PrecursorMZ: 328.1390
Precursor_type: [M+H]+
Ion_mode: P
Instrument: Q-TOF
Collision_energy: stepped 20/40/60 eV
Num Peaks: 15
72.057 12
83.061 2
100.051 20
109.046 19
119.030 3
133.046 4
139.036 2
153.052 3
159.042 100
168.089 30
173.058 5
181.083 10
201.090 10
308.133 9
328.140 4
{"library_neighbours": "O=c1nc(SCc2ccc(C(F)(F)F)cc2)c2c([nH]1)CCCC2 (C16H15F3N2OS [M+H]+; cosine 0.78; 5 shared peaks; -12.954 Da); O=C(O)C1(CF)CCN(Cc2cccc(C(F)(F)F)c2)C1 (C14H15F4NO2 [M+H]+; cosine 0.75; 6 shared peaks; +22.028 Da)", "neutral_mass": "327.1307", "formula": "C14H16F3N5O", "fragments": "308.133 C14H16F2N5O+, 201.090 C11H12F3+, 168.089 C6H10N5O+, 159.042 C8H6F3+", "groups": "amide; benzene ring; trifluoromethyl", "smiles": "FC(F)(F)c1ccc(CC(C)(C)NC(=O)Cn2cnnn2)cc1"}
